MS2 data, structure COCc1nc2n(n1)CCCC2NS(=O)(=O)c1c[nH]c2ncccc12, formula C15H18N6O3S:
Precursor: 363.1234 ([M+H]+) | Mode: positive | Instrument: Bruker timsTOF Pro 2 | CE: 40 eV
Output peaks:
| m/z | I | annotation |
| --- | --- | --- |
| 117.045 | 11 | C7H5N2+ |
| 133.040 | 36 | C7H5N2O+ |
| 134.072 | 18 | C7H8N3+ |
| 136.087 | 27 | C7H10N3+ |
| 149.082 | 32 | C7H9N4+ |
| 150.090 | 74 |  |
| 151.098 | 57 | C7H11N4+ |
| 166.098 | 100 | C8H12N3O+ |
| 171.067 | 5 |  |
| 181.007 | 18 | C7H5N2O2S+ |
| 183.124 | 16 | C8H15N4O+ |
| 239.104 | 6 |  |
| 240.113 | 7 |  |
| 267.132 | 14 |  |
| 313.087 | 9 | C14H13N6OS+ |
| 331.098 | 25 | C14H15N6O2S+ |
